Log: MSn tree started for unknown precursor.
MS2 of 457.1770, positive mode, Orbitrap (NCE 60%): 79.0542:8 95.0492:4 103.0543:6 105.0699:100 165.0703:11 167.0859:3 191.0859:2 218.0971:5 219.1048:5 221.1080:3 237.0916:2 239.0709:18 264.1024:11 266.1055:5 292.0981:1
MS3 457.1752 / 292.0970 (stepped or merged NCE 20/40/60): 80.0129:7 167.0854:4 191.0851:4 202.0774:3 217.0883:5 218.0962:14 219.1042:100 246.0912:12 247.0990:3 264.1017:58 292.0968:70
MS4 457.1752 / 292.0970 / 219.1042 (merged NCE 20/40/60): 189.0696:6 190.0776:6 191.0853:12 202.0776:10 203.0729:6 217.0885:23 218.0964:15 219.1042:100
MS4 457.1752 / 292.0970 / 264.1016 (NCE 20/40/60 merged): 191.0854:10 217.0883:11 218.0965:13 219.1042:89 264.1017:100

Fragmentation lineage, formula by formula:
C27H25N2O5+, minus C9H11NO2 gives C18H14NO3+, minus C2HO3 gives C16H13N+
C27H25N2O5+, minus C9H11NO2 gives C18H14NO3+, minus CO gives C17H14NO2+
Question: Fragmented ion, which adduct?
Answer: [M+H]+
Question: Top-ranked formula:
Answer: C27H24N2O5
Question: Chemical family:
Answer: Biphenyls and derivatives
Question: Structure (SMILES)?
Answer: Cc1noc(-c2ccc(-c3ccc(CC(=O)O)cc3)cc2)c1NC(=O)OC(C)c1ccccc1
